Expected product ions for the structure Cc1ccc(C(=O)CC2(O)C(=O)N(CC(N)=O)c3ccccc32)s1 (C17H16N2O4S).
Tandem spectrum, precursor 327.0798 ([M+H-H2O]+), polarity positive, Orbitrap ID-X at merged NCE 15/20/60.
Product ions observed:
(53.0387 : 9),
(97.0108 : 6) C5H5S+,
(125.0056 : 100) C6H5OS+,
(130.0655 : 4) C9H8N+,
(158.0603 : 4) C10H8NO+,
(186.0555 : 2) C11H8NO2+,
(282.0591 : 2) C16H12NO2S+
